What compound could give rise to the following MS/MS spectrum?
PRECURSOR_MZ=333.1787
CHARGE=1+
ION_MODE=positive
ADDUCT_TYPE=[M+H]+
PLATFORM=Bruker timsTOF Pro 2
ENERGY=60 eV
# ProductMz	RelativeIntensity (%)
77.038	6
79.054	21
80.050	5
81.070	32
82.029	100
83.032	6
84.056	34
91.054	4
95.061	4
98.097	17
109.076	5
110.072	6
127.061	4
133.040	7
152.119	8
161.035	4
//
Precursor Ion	C14H21N8O2+
Formula	C14H20N8O2
Rdbe	9
Groups	amide
Smiles	Cn1nncc1C(=O)NC1CCCCC1NC(=O)c1cnnn1C
